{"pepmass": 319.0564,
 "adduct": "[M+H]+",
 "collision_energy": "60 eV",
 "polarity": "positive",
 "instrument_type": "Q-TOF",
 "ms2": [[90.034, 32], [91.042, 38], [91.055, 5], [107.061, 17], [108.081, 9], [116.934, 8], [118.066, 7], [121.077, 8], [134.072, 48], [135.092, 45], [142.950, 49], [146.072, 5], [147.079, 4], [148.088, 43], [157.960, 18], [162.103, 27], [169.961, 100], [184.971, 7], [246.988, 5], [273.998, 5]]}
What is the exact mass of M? 318.0480
Precursor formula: C14H16BrN4+
Annotate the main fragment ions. 169.961 C6H5BrN+; 148.088 C8H10N3+; 135.092 C8H11N2+; 134.072 C7H8N3+; 91.042 C6H5N+
Which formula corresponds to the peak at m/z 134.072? C7H8N3+
For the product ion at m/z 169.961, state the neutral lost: C8H11N3
Anyone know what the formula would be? C14H15BrN4
Functional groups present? aniline nitrogen; pyridine; pyrimidine; aryl bromide
SMILES: Brc1ccnc(CNc2ncnc3c2CCCC3)c1
